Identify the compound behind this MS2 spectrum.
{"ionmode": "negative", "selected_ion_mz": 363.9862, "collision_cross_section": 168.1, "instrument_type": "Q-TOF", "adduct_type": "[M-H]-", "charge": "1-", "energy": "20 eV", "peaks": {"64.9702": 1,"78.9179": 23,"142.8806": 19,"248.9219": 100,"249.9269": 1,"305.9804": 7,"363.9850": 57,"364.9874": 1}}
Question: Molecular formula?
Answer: C12H16BrNO5S
Question: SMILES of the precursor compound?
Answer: CCCN(CC(=O)O)S(=O)(=O)c1cc(OC)ccc1Br
